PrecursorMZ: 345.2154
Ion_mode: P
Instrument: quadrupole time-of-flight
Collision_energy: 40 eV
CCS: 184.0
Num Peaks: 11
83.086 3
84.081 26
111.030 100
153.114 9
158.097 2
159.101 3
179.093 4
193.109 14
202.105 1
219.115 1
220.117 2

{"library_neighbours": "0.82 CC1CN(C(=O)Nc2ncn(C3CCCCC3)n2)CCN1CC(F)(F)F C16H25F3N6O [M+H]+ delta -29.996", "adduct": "[M+H]+", "formula": "C16H24N8O", "diagnostic_ions": "84.081 = tetrahydropyridinium (piperidine type)", "smiles": "C1CCN(C(=O)Nc2ncn(C3CCCCC3)n2)CC1n1cncn1"}
